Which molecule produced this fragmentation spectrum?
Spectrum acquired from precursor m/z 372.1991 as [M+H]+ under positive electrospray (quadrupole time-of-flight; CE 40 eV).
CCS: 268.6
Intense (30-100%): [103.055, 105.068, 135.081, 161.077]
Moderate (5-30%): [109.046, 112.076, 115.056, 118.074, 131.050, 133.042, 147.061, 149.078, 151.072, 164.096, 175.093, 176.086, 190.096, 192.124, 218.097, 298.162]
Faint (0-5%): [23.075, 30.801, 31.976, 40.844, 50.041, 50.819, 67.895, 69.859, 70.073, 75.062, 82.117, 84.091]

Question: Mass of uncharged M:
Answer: 371.1897
Question: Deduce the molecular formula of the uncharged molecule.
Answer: C22H26FNO3
Question: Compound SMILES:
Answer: COC(Cc1ccccc1)C(=O)N1CCC(O)(Cc2cccc(F)c2)CC1
